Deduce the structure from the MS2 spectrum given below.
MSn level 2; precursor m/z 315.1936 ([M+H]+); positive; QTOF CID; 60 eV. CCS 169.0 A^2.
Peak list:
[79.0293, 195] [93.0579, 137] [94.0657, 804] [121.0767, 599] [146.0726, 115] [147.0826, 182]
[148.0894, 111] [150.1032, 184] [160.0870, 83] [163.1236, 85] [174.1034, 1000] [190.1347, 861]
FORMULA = C16H22N6O
SMILES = CC(=O)Nc1ccn(C2CCN(c3ccnc(C(C)C)n3)C2)n1
